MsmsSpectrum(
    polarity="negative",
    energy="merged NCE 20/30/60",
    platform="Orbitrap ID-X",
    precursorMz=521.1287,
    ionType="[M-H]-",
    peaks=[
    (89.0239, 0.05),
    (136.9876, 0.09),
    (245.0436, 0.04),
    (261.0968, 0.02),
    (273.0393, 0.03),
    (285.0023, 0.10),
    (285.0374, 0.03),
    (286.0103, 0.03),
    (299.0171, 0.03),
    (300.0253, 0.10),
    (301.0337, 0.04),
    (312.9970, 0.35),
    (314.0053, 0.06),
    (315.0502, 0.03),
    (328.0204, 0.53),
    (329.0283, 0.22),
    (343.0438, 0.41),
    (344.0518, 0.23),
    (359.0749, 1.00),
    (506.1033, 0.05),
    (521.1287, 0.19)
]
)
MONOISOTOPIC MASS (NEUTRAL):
522.1373
Top-ranked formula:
C24H26O13
Double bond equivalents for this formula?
12
What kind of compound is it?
Isoflavonoids / Isoflavonoid O-glycosides
Please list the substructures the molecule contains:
phenol; alcohol; methoxy; glycoside; benzene ring
Inferred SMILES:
c1c(OC)c(O)cc(-c2coc3cc(OC4OC(CO)C(O)C(O)C4O)c(OC)c(O)c3c2=O)c1OC
